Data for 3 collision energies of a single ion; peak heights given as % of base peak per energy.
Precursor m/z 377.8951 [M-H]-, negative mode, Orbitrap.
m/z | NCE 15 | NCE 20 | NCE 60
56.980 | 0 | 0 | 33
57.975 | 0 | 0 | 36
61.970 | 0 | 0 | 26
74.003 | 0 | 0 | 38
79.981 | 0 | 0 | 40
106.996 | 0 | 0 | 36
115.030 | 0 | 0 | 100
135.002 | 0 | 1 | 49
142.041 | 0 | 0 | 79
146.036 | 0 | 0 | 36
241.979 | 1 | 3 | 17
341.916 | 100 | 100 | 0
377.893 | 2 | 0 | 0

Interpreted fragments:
79.981 H2NO2S-, 61.970 NOS-
Chemical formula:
C8H8Cl3N3O4S2
Assign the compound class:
Benzene and substituted derivatives / Benzenesulfonamides
Putative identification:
Clorsulon
Please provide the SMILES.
Nc1cc(C(Cl)=C(Cl)Cl)c(S(N)(=O)=O)cc1S(N)(=O)=O
